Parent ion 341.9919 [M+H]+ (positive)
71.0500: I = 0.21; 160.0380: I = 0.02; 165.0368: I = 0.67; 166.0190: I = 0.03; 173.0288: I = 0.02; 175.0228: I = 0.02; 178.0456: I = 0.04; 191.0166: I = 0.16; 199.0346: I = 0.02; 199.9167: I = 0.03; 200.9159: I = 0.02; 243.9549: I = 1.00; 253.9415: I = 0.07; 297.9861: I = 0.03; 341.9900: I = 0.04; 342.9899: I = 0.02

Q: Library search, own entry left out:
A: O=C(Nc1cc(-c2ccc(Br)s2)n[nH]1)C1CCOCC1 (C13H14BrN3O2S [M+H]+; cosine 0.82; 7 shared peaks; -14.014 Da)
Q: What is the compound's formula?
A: C12H12BrN3O2S
Q: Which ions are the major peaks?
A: 243.9549 C7H7BrN3S+; 71.0500 C4H7O+
Q: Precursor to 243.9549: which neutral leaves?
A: C5H6O2
Q: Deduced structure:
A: O=C(Nc1cc(-c2ccc(Br)s2)n[nH]1)C1CCCO1
Q: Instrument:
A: Bruker timsTOF Pro 2
Q: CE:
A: 40 eV
Q: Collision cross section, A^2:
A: 172.1
